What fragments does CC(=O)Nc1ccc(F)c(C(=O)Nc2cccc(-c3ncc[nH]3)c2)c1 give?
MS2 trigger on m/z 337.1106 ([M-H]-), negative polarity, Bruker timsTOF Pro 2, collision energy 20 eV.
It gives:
152.051 6
184.052 100
295.101 66
337.112 94
Ion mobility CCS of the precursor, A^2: 186.3
